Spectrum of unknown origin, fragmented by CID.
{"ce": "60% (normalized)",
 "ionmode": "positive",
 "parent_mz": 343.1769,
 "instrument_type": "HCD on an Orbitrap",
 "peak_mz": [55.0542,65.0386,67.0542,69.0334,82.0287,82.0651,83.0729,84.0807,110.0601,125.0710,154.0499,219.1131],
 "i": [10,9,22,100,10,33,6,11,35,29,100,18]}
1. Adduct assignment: [M+H]+
2. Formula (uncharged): C18H22N4O3
3. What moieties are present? amide, piperidine, pyrimidine
4. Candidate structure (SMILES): Cc1cc(C)nc(OC2CCCN(C(=O)c3cc(C4CC4)on3)C2)n1
